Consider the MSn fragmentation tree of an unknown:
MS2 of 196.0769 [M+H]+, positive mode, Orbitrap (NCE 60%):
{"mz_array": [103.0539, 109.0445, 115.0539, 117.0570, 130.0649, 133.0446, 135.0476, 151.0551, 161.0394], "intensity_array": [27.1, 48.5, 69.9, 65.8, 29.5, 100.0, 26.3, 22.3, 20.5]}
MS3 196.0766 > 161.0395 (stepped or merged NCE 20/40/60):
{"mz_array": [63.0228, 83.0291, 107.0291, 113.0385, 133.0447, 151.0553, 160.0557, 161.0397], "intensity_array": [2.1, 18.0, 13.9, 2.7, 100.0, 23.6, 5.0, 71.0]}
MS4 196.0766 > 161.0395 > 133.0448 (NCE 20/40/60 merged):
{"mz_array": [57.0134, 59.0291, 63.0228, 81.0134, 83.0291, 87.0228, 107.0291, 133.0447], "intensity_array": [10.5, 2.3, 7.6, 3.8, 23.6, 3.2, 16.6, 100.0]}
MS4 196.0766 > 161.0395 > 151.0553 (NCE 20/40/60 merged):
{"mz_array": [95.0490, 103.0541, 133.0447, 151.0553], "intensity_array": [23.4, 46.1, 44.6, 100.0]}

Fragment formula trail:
C10H11FNO2+ -(H5NO)-> C10H6FO+ -(CO)-> C9H6F+
1. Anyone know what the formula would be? C10H10FNO2
2. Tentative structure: O=C(O)c1cc(F)cc2c1CNCC2
